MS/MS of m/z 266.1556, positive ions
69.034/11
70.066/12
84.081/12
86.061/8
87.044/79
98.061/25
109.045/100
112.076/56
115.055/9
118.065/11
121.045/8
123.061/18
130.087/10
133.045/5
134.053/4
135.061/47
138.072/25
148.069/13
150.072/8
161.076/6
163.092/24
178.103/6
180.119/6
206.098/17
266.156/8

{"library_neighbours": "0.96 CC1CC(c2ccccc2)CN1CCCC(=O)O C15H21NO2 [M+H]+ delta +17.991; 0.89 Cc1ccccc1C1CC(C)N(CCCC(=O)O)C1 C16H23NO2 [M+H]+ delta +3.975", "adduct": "[M+H]+", "formula": "C15H20FNO2", "fragments": "112.076 C6H10NO+; 109.045 C7H6F+; 87.044 C4H7O2+", "smiles": "CC1CC(c2ccc(F)cc2)CN1CCCC(=O)O", "instrument": "Bruker timsTOF Pro 2", "collision_energy": "40 eV", "ccs": "162.1"}
